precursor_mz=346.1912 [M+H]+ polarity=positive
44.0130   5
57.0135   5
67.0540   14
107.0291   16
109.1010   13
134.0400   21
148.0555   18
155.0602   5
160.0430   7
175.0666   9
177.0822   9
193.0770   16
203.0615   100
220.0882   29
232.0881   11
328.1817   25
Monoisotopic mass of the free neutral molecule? 345.1853. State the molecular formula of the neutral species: C19H24FN3O2. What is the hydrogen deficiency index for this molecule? 9. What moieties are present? amide, alcohol, benzene ring, pyrazole, aryl fluoride. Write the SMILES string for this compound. Cn1cc(-c2ccc(F)c(C(=O)NCC3(C)CCCCC3O)c2)cn1. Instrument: Orbitrap ID-X, MSn scans merged into one pseudo-MS2. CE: stepped or merged NCE 20/30/40/60.
